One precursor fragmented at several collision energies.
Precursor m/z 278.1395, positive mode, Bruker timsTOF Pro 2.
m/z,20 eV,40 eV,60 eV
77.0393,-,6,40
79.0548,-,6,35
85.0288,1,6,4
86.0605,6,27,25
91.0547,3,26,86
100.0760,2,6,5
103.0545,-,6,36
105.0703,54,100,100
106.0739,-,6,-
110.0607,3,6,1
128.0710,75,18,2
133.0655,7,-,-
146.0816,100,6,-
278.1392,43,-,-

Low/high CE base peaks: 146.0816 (C6H12NO3+) / 105.0703 (C8H9+).
Q: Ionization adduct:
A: [M+H]+
Q: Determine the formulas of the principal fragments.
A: 146.0816 C6H12NO3+, 128.0710 C6H10NO2+, 105.0703 C8H9+, 103.0545 C8H7+, 91.0547 C7H7+, 86.0605 C4H8NO+, 79.0548 C6H7+, 77.0393 C6H5+
Q: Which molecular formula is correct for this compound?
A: C15H19NO4
Q: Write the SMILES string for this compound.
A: O=C(O)CC1CN(C(=O)CCc2ccccc2)CCO1
